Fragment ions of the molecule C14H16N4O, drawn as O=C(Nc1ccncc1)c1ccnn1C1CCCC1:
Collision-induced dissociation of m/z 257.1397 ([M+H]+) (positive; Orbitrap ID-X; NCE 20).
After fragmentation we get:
strong (>30%): 257.1400 [C14H17N4O+]
medium (5-30%): 96.0443 189.0773 [C9H9N4O+]
weak (<5%): 95.0242 [C4H3N2O+] 121.0396 [C6H5N2O+] 163.0868 [C9H11N2O+]
